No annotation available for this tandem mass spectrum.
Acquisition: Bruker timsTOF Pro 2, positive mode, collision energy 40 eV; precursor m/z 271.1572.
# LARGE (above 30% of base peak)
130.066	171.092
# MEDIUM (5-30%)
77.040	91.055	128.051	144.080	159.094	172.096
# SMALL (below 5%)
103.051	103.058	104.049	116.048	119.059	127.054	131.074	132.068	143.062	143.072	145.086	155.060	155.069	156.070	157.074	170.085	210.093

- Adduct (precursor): [M+H]+
- Write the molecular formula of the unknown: C15H18N4O
- Which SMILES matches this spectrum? c1c(CNC2(C(N)=O)CC2)c(C)nn1-c1ccccc1
